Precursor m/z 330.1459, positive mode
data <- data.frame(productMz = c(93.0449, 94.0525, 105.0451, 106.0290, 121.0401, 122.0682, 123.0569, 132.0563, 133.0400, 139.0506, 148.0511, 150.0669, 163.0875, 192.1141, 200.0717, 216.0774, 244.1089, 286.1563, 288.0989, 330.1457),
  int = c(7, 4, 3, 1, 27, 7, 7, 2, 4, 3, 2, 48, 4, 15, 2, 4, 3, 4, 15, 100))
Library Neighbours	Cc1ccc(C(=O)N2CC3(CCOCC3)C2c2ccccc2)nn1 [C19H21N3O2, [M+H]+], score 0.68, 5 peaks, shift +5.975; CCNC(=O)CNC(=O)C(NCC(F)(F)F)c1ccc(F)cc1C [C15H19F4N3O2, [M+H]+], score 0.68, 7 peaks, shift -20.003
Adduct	[M+H]+
Formula	C17H19N3O4
Precursor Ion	C17H20N3O4+
Neutral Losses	C3H6 (propene) to 288.0989
Smiles	c12occc1C(C(=O)O)N(C(=O)c1ccc(NC(C)C)nc1)CC2
Instrument	Bruker timsTOF Pro 2
Collision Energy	stepped 20/40/60 eV
